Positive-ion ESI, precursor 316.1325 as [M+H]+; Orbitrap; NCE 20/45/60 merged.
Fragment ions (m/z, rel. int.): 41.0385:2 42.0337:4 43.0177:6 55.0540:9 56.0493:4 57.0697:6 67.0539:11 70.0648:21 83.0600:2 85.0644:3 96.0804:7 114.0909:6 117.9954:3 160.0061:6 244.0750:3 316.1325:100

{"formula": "C13H21N3O4S", "smiles": "Cc1noc(C)c1S(=O)(=O)NC1CN(C2CCOCC2)C1"}
